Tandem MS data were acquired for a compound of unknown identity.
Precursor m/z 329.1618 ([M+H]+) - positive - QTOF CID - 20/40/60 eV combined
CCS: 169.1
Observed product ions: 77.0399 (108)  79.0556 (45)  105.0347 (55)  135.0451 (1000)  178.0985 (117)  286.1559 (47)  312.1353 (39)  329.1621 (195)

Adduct [M+H]+ -> M = 329.1618 - 1.0073 = 328.1545 Da
Searched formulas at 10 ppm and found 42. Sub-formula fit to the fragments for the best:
C14H21FN4O4 -0.5 ppm, 100%
C10H20N10OS +0.9 ppm, 100%
C15H25N2O4P -2.0 ppm, 100%
C17H20N4O3 +3.0 ppm, 100%
Result: C17H20N4O3 (+3.0 ppm, RDBE 10). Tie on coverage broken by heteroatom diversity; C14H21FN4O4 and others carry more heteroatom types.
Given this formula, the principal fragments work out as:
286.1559 C16H20N3O2+, loss of isocyanic acid (CHNO)
178.0985 C9H12N3O+, loss of C8H9NO2
135.0451 C8H7O2+, loss of C9H14N4O
105.0347 C7H5O+, loss of C10H16N4O2
77.0399 C6H5+, loss of C11H16N4O3; phenyl
Bond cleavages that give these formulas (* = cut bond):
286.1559 *c1cnn2c1CCC(CNCc1cccc3c1OCO3)C2
178.0985 *CC1CCc2c(C(N)=O)cnn2C1
135.0451 *Cc1cccc2c1OCO2
Formula C17H20N4O3 - structure NC(=O)c1cnn2c1CCC(CNCc1cccc3c1OCO3)C2.
